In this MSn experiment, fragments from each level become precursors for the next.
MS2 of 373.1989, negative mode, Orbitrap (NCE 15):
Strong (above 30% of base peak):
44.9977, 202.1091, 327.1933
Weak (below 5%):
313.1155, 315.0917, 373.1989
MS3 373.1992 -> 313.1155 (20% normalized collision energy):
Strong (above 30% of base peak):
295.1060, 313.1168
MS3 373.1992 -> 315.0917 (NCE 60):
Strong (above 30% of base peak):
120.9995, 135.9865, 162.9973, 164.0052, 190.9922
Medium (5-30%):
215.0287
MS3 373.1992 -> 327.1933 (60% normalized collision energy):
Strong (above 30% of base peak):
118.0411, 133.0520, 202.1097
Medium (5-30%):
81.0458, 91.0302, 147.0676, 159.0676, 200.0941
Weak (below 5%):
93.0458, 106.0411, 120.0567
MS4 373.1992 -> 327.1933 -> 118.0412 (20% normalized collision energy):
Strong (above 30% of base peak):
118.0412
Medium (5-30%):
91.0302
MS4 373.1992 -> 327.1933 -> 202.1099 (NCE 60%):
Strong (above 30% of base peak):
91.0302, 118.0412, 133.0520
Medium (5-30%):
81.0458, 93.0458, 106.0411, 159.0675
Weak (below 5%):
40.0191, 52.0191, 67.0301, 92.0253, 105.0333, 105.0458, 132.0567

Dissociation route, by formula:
C18H25N6O3- -(CH2O2)-> C17H23N6O- -(C11H19N3O)-> C6H4N3-
C18H25N6O3- -(CH2O2)-> C17H23N6O- -(C7H11NO)-> C10H12N5-
Question: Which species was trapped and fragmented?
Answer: [M+HCOO]-
Question: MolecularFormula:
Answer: C17H24N6O
Question: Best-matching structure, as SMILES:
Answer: CC1CCCC1NC(=O)N1CCC(Nc2ccc3nccn3n2)C1
